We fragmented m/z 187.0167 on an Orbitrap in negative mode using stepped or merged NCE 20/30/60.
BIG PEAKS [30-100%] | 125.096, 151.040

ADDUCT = [M+Cl]-
NEUTRAL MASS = 152.0473
CANDIDATE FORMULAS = C8H8O3 (-0.3 ppm), C6H10F2S (+1.1 ppm)
FORMULA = C8H8O3
PRECURSOR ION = C8H8ClO3-
FRAGMENTS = 151.040 C8H7O3-
CLASS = Organooxygen compounds / Carbonyl compounds
SMILES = CC(=O)c1cc(O)cc(O)c1
NAME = 3',5'-Dihydroxyacetophenone
